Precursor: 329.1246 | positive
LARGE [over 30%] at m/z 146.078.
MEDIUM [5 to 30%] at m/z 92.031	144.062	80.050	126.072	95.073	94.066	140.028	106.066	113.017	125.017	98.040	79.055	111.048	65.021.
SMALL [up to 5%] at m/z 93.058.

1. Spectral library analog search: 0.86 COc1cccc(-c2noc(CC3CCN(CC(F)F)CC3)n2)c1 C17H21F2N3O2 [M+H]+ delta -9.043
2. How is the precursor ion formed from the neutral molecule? [M+H]+
3. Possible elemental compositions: C14H18F2N4OS (+1.2 ppm), C13H23ClF2N2OS (-4.4 ppm), C10H18F2N4O6 (-6.5 ppm); 59 CHNOPSFCl formulas within 10 ppm
4. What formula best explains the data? C14H18F2N4OS
5. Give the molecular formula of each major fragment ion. 146.078 C7H10F2N+, 140.028 C5H6N3S+, 126.072 C7H9FN+, 98.040 C5H5FN+, 94.066 C6H8N+, 92.031 C3H4F2N+, 79.055 C6H7+, 65.021 C2H3F2+
6. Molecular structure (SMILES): Cc1csc(-c2noc(CC3CCN(CC(F)F)CC3)n2)n1
7. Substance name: 1-(2,2-difluoroethyl)-4-{[3-(4-methyl-1,3-thiazol-2-yl)-1,2,4-oxadiazol-5-yl]methyl}piperidine
8. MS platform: Bruker timsTOF Pro 2
9. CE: 60 eV
10. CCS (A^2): 167.3
